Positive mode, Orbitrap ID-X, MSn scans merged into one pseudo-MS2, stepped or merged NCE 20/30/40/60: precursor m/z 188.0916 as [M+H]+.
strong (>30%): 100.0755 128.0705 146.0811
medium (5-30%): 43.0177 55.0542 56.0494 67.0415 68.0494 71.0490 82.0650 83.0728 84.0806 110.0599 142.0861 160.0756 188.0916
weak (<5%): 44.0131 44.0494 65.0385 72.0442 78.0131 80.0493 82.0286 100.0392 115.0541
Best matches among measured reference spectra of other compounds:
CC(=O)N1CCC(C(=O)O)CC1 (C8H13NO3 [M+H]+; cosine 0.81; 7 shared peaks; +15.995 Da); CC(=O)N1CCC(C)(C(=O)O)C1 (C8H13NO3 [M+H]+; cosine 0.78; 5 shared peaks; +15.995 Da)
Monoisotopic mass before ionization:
187.0845
Best-fit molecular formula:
C8H13NO4
Which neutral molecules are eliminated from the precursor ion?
C2H2O (ketene) to 146.0811
What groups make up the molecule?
carboxylic acid, amide, alcohol, piperidine
What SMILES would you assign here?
CC(=O)N1CCCC(O)(C(=O)O)C1
